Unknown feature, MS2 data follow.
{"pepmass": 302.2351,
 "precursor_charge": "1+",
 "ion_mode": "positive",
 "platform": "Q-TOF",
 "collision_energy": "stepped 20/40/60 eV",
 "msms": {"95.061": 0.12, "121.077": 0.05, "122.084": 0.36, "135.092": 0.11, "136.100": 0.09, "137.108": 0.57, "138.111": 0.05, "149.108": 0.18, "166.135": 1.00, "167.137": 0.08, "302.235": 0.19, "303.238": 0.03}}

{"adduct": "[M+H]+", "formula": "C17H27N5", "smiles": "Cc1cn2c(n1)C(CNCc1c[nH]nc1C(C)(C)C)CCC2"}
